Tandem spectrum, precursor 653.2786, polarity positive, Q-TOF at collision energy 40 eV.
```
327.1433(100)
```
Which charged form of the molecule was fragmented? [2M+H]+. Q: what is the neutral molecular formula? C15H17F3N4O.
